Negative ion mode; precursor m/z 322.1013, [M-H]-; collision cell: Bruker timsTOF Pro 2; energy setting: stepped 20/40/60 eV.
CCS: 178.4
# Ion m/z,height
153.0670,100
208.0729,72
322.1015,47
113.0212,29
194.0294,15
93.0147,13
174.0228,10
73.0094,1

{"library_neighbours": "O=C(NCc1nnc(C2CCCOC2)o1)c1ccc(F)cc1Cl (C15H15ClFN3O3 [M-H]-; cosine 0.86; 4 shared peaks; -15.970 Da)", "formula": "C15H15F2N3O3", "groups": "amide; benzene ring; aryl fluoride", "smiles": "O=C(NCc1nnc(C2CCCOC2)o1)c1cccc(F)c1F"}
